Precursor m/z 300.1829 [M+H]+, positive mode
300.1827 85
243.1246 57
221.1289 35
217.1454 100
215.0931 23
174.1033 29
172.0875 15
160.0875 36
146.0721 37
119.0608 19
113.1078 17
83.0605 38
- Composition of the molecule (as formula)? C16H21N5O
- Which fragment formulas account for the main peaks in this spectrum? 243.1246 C13H15N4O+; 217.1454 C12H17N4+; 160.0875 C9H10N3+; 146.0721 C8H8N3+; 83.0605 C4H7N2+
- Degrees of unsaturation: 9
- What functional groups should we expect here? urea, benzene ring, imidazole
- Putative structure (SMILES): O=C(NC1CC1)N1CCCN(c2nc3ccccc3[nH]2)CC1
- Which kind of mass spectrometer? Bruker timsTOF Pro 2
- CE: stepped 20/40/60 eV
- CCS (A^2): 166.0
